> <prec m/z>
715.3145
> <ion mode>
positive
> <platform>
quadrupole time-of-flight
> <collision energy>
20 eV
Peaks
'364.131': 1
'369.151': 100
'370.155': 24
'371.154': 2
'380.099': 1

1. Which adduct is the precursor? [2M+Na]+
2. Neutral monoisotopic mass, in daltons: 346.1617
3. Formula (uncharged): C15H21F3N4O2
